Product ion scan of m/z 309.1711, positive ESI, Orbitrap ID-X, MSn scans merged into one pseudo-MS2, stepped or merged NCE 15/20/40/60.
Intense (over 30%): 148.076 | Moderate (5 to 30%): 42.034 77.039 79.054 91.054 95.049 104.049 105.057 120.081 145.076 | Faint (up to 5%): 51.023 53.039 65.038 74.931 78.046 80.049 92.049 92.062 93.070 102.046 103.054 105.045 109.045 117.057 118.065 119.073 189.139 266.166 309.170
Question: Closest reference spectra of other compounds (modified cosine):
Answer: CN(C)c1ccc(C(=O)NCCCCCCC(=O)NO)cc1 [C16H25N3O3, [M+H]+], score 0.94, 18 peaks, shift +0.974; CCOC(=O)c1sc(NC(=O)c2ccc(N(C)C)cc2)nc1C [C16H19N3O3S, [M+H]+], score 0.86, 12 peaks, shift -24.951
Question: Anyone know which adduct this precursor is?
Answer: [M+H]+
Question: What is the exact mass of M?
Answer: 308.1637
Question: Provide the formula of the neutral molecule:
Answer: C18H20N4O
Question: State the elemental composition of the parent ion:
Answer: C18H21N4O+
Question: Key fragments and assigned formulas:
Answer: 148.076 C9H10NO+; 145.076 C9H9N2+; 104.049 C7H6N+; 77.039 C6H5+; 42.034 C2H4N+
Question: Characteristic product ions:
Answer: 77.039 = phenyl
Question: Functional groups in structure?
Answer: amide; aniline nitrogen; benzene ring; pyrazole
Question: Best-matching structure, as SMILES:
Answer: CN(C)c1ccc(C(=O)NCc2nn(C)c3ccccc23)cc1
Question: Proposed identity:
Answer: 4-(DIMETHYLAMINO)-N-[(1-METHYL-1H-INDAZOL-3-YL)METHYL]BENZAMIDE
